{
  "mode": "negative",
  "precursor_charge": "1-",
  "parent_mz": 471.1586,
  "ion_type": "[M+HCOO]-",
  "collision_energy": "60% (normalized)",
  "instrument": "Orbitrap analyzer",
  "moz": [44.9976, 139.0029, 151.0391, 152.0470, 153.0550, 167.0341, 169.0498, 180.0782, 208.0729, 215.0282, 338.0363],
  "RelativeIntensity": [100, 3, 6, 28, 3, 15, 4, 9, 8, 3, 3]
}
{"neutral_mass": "426.1613", "candidate_formulas": "C16H21ClF2N10 (-0.8 ppm), C24H27O5P (+1.8 ppm), C23H26N2O4S (-2.2 ppm), C11H30Cl2FN8O2P (+3.2 ppm), C19H36ClO2PS2 (+5.0 ppm); 96 CHNOPSFCl formulas within 5 ppm", "formula": "C23H26N2O4S", "precursor_ion": "C24H27N2O6S-", "fragments": "208.0729 C11H12O4-, 180.0782 C10H12O3-", "smiles": "c1(OCC)cc(C(=O)NCc2cncc(-c3ccsc3)c2)cc(OCC)c1OCC"}
